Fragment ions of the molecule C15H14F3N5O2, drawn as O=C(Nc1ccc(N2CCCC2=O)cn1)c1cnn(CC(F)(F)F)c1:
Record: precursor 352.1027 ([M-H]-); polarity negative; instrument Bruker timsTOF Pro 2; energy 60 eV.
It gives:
strong (>30%): 176.083 [C9H10N3O-] 109.021
medium (5-30%): 149.037 134.036 [C6H4N3O-] 133.080 129.028 128.000 127.995 107.048 89.014 [C5HN2-] 82.009 68.997 68.995 [CF3-]
weak (<5%): 148.051 [C7H6N3O-] 129.026 [C5H3F2N2-] 120.057 [C6H6N3-]
Ion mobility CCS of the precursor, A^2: 189.8
